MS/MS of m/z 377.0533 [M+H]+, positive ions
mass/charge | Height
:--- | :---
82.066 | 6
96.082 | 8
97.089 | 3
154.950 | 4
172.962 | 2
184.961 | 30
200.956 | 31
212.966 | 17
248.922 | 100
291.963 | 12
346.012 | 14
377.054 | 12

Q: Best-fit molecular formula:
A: C14H21BrN2O3S
Q: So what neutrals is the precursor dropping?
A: CH5N (methylamine) to 346.012
Q: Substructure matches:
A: methoxy; secondary amine; sulfonamide; benzene ring; piperidine; aryl bromide
Q: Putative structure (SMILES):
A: CNCC1CCCN(S(=O)(=O)c2ccc(OC)c(Br)c2)C1
Q: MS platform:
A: Bruker timsTOF Pro 2
Q: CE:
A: 40 eV
Q: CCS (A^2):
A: 180.1
